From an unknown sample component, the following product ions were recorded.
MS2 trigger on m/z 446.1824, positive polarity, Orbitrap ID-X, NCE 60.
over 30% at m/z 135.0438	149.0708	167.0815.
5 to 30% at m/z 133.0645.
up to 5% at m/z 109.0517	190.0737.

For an [M+H]+ ion, the uncharged species has mass 446.1824 - 1.0073 = 445.1751 Da.
90 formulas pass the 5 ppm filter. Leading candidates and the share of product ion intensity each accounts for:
C24H23N5O4 +0.3 ppm, 100%
C16H24F5N5O4 +0.6 ppm, 100%
C16H27N7O6S +1.7 ppm, 100%
C18H29Cl2N7O2 -1.9 ppm, 100%
C19H24ClN9O2 +2.2 ppm, 100%
Tied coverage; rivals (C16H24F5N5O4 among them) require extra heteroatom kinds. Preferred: C24H23N5O4, +0.3 ppm, RDBE 16.
Peak-by-peak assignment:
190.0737 C10H10N2O2+, loss of C14H14N3O2
149.0708 C8H9N2O+, loss of C16H15N3O3
135.0438 C8H7O2+, loss of C16H17N5O2
Bond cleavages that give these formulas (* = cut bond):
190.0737 *Cc1nnc(-c2ccc(OC)cc2)o1
149.0708 *C(=O)c1n[nH]c2c1CCCC2
Conclusion: N-(4-{[5-(4-methoxyphenyl)-1,3,4-oxadiazol-2-yl]methoxy}phenyl)-4,5,6,7-tetrahydro-1H-indazole-3-carboxamide, C24H23N5O4, COc1ccc(-c2nnc(COc3ccc(NC(=O)c4n[nH]c5c4CCCC5)cc3)o2)cc1.
